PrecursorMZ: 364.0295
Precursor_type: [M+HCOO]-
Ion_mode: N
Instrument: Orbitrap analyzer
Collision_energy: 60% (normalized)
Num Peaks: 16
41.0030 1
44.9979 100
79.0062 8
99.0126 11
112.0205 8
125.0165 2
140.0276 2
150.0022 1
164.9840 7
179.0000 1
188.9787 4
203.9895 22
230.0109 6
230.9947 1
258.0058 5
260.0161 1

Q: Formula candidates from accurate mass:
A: C13H12F3NOS2 (+0.2 ppm), C10H8ClF6N3 (+0.6 ppm), C8H5ClF3N9 (+1.4 ppm), C16H11F2NS2 (+3.8 ppm); 40 CHNOPSFCl formulas within 5 ppm
Q: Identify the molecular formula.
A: C13H12F3NOS2
Q: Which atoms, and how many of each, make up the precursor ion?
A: C14H13F3NO3S2-
Q: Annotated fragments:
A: 258.0058 C13H8NOS2-, 112.0205 C5H3FNO-
Q: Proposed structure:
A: c1(-c2ccsc2)csc(CNC(=O)CCC(F)(F)F)c1
